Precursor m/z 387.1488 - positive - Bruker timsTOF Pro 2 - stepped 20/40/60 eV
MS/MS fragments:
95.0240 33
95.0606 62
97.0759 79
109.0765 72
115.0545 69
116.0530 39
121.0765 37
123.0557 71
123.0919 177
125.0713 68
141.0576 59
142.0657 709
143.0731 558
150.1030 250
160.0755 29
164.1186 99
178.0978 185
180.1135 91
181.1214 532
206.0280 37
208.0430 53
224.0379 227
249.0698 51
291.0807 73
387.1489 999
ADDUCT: [M+H]+
FORMULA: C19H22N4O3S
RDBE: 11
GROUPS: sulfonamide, benzene ring, pyridine, morpholine, pyrazole
SMILES: CCn1cc(C2CN(S(=O)(=O)c3ccc(C)c4ncccc34)CCO2)cn1
